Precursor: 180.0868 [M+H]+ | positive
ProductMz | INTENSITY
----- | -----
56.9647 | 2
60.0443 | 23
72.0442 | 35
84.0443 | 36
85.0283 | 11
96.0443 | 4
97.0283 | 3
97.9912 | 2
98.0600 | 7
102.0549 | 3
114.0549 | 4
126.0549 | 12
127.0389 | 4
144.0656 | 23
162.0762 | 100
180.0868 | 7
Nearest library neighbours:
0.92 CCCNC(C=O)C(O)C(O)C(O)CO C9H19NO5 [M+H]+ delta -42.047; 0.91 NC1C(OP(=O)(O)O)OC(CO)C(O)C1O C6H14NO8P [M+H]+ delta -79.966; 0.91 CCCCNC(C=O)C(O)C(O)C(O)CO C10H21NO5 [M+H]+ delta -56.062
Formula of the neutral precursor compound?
C6H13NO5
For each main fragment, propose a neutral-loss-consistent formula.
162.0762 C6H12NO4+; 84.0443 C4H6NO+; 72.0442 C3H6NO+
Chemical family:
Carbohydrates and carbohydrate conjugates
How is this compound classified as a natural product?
Carbohydrates; Aminosugars and aminoglycosides
Annotated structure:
NC(C=O)C(O)C(O)C(O)CO
Molecule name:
(2R,3R,4S,5R)-2-amino-3,4,5,6-tetrahydroxyhexanal
What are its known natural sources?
Escherichia coli
Which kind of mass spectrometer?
Orbitrap ID-X
Energy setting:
NCE 15
